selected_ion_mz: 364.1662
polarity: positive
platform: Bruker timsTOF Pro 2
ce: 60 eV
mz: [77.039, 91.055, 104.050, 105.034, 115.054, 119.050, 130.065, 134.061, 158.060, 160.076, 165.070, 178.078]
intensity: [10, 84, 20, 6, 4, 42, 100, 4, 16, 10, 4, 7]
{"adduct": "[M+H]+", "formula": "C21H21N3O3", "precursor_ion": "C21H22N3O3+", "fragments": "158.060 C10H8NO+; 130.065 C9H8N+; 119.050 C8H7O+; 104.050 C7H6N+; 91.055 C7H7+", "rdbe": "13", "smiles": "c1ccccc1-c1nc(C)c(C(=O)NCc2cccc(C(=O)NCC)c2)o1"}
